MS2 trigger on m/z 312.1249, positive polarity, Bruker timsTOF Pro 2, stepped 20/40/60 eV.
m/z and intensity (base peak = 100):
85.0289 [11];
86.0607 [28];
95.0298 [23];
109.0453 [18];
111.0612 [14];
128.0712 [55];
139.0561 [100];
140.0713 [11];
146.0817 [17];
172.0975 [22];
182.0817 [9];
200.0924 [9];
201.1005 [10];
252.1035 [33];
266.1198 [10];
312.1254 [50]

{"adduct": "[M+H]+", "formula": "C15H18FNO5", "smiles": "CC(Oc1cccc(F)c1)C(=O)N1CCOC(CC(=O)O)C1"}
